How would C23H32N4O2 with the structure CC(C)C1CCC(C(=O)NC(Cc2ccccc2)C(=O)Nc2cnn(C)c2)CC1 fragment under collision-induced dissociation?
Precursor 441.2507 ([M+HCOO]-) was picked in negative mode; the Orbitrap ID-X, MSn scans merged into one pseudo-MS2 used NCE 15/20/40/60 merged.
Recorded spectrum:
41.9980 219
44.9976 55
96.0559 49
107.0118 31
121.0399 24
145.0648 20
151.0613 31
168.1382 182
175.0751 71
226.0975 999
243.1239 28
395.2440 681
